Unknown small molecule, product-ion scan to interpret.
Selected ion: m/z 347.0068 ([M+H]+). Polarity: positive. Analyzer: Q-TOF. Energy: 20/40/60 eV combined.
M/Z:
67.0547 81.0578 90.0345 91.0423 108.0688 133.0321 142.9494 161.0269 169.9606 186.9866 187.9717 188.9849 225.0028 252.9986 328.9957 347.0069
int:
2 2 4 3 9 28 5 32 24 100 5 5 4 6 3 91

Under [M+H]+, neutral M equals 347.0068 - 1.0073 = 345.9995 Da.
Allowing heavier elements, C12H15BrN2O3S fits at +2.5 ppm (RDBE 6).
So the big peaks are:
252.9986 C10H10BrN2O+, loss of C2H6O2S
225.0028 C9H10BrN2+, loss of C3H6O3S
186.9866 C6H8BrN2+, loss of C6H8O3S
169.9606 C6H5BrN+, loss of C6H11NO3S
161.0269 C6H9O3S+, loss of C6H7BrN2
133.0321 C5H9O2S+, loss of C7H7BrN2O
108.0688 C6H8N2+, loss of C6H8BrO3S
91.0423 C6H5N+, loss of C6H11BrNO3S
90.0345 C6H4N+, loss of C6H12BrNO3S
Fragment-to-structure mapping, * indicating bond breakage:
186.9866 *Nc1cc(C)c(Br)cn1
169.9606 *c1cc(C)c(Br)cn1
161.0269 *C(=O)CC1CCS(=O)(=O)C1
133.0321 *CC1CCS(=O)(=O)C1
The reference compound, c1c(NC(=O)CC2CCS(=O)(=O)C2)ncc(Br)c1C, has the formula C12H15BrN2O3S.
Mirror-image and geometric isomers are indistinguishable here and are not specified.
